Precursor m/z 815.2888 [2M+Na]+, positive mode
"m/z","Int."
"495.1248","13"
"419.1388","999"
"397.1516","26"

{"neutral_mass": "396.1485", "formula": "C22H21FN2O4", "precursor_ion": "C44H42F2N4NaO8+", "rdbe": "13", "instrument": "Bruker timsTOF Pro 2", "collision_energy": "20 eV", "ccs": "276.6"}
